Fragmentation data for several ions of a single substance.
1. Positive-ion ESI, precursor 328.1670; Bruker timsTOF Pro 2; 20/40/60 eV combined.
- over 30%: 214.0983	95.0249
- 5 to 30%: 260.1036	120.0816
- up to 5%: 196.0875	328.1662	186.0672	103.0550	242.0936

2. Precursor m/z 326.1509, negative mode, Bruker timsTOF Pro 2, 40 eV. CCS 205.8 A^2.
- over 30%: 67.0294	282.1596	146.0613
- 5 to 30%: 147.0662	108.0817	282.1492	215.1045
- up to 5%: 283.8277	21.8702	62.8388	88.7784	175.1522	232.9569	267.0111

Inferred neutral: 327.1597 from 328.1670 as [M+H]+, 327.1582 from 326.1509 as [M-H]-
{"formula": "C18H21N3O3", "fragments": "from the [M-H]- precursor, 282.1596 C17H20N3O-, 146.0613 C9H8NO-, 108.0817 C7H10N-, 67.0294 C3H3N2-", "smiles": "CC(C(=O)O)c1cccc(NC(=O)c2ccnn2C2CCCC2)c1", "name": "2-[3-(1-cyclopentyl-1H-pyrazole-5-amido)phenyl]propanoic acid"}
